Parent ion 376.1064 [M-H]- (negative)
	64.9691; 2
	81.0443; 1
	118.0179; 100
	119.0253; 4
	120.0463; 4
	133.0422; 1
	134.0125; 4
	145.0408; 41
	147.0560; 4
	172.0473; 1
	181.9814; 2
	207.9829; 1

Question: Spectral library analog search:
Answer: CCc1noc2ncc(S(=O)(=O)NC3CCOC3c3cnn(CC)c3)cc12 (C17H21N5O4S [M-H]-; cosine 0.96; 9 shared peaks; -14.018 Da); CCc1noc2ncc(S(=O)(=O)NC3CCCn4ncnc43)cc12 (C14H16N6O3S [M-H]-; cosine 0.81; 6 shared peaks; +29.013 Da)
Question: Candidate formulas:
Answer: C16H19N5O4S (-5.6 ppm), C10H18F3N5O7 (-5.7 ppm), C10H21ClFN5O7 (+6.2 ppm), C14H26Cl2FNO5 (-9.4 ppm), C14H24N3O5PS (-9.9 ppm); 120 CHNOPSFCl formulas within 10 ppm
Question: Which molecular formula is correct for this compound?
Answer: C16H19N5O4S
Question: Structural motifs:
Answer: sulfonamide; pyridine; pyrazole
Question: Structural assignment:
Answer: CCc1noc2ncc(S(=O)(=O)NC3CCOC3c3cnn(C)c3)cc12
Question: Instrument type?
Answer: Bruker timsTOF Pro 2
Question: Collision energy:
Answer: 60 eV
Question: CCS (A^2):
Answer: 186.3
